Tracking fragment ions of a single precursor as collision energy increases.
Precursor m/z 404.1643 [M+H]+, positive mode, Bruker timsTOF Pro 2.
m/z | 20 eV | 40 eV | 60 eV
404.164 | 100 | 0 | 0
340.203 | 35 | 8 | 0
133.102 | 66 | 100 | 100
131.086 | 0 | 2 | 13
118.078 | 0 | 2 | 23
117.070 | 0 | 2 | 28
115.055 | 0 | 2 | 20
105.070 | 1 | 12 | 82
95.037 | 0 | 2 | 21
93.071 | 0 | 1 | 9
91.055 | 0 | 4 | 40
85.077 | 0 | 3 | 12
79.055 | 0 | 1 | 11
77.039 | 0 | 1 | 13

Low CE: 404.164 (C20H26N3O4S+) most intense. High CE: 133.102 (C10H13+) most intense.
fragments: 133.102 C10H13+; 131.086 C10H11+; 118.078 C9H10+; 117.070 C9H9+; 115.055 C9H7+; 95.037 C5H5NO+; 85.077 C4H9N2+; 77.039 C6H5+
formula: C20H25N3O4S
smiles: c1(C)c(C)cc(C)c(C)c1S(=O)(=O)N1CCN(C(=O)c2cc[nH]c(=O)c2)CC1
